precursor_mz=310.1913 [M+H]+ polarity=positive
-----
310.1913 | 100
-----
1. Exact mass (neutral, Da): 309.1841
2. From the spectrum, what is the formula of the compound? C19H23N3O
3. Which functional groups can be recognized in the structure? amide; benzene ring; pyrazole
4. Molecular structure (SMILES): Cn1nccc1-c1ccc(CCNC(=O)C2CC=CCC2)cc1
5. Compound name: N-{2-[4-(1-methyl-1H-pyrazol-5-yl)phenyl]ethyl}cyclohex-3-ene-1-carboxamide
6. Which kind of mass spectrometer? Orbitrap ID-X
7. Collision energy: 15% (normalized)
